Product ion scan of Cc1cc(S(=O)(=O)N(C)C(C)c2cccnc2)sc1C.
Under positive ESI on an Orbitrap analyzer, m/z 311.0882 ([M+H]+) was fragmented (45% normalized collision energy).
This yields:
strong (>30%): 121.076 [C7H9N2+]
medium (5-30%): 106.065 [C7H8N+] 108.080 [C7H10N+] 107.073 [C7H9N+] 58.065 [C3H8N+] 135.091 [C8H11N2+] 80.049 [C5H6N+]
weak (<5%): 174.988 [C6H7O2S2+] 79.041 [C5H5N+]
